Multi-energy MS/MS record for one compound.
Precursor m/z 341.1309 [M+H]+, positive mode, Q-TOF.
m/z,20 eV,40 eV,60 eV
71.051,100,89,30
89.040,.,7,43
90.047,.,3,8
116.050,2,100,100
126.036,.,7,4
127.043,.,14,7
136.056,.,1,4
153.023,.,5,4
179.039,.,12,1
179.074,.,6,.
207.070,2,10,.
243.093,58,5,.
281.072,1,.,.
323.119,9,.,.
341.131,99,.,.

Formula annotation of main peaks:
243.093 C14H12FN2O+, 179.039 C9H6FNO2+, 127.043 C6H6FNO+, 71.051 C4H7O+
Molecular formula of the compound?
C19H17FN2O3
Annotated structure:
N#Cc1cccc(COc2ccc(NC(=O)C3CCCO3)cc2F)c1
